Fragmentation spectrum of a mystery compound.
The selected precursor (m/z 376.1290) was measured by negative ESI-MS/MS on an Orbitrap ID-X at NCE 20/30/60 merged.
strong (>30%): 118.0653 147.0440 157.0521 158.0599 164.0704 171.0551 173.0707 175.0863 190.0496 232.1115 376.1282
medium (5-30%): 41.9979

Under [M-H]-, neutral M equals 376.1290 + 1.0073 = 377.1363 Da.
57 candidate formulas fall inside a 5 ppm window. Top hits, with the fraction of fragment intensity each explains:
C16H19F4N3O3 +0.1 ppm, 94%
C15H20N7O3P -0.7 ppm, 100%
C14H16FN9O3 +0.7 ppm, 100%
C11H17F2N9O4 -2.3 ppm, 100%
C21H19N3O4 -3.4 ppm, 100%
Coverage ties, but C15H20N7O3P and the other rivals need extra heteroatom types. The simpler C21H19N3O4 is right (-3.4 ppm; RDBE 14).
Candidate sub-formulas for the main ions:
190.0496 C10H8NO3-, loss of C11H10N2O
173.0707 C10H9N2O-, loss of C11H9NO3
171.0551 C10H7N2O-, loss of C11H11NO3
164.0704 C9H10NO2-, loss of C12H8N2O2
158.0599 C10H8NO-, loss of C11H10N2O3
118.0653 C8H8N-, loss of C13H10N2O4
41.9979 CNO-, loss of C20H18N2O3; cyanate
Explained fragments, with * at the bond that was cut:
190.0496 *C(=O)NC(Cc1ccccc1)C(=O)O
173.0707 *n1nc(-c2ccccc2)ccc1=O
171.0551 *n1nc(-c2ccccc2)ccc1=O
164.0704 *NC(Cc1ccccc1)C(=O)O
Output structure O=C(Cn1nc(-c2ccccc2)ccc1=O)NC(Cc1ccccc1)C(=O)O, formula C21H19N3O4.
